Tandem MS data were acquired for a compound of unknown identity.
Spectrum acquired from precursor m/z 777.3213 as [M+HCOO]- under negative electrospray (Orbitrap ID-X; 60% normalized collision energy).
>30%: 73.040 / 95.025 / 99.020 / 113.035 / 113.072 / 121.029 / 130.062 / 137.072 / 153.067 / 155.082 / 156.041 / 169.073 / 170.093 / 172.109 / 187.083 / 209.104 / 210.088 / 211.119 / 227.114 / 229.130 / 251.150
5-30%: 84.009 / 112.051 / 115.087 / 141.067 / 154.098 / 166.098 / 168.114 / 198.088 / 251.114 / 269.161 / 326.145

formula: C36H44N8O9
smiles: CC(C)C1NC(=O)CNC(=O)C2CCCN2C(=O)C(Cc2c[nH]c3ccccc23)NC(=O)CNC(=O)C(C(O)c2ccc(O)cc2)NC(=O)CNC1=O
main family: Trichocomaceae
